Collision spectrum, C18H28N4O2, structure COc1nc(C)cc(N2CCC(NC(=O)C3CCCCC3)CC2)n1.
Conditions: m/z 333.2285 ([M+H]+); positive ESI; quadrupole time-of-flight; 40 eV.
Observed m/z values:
```
mass 83.086; I 29; annotation C6H11+
mass 140.082; I 8; annotation C6H10N3O+
mass 152.082; I 61; annotation C7H10N3O+
mass 178.098; I 6; annotation C9H12N3O+
mass 194.155; I 6; annotation C12H20NO+
mass 206.129; I 57; annotation C11H16N3O+
mass 223.156; I 100; annotation C11H19N4O+
mass 333.229; I 46; annotation C18H29N4O2+
```
CCS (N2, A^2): 190.3
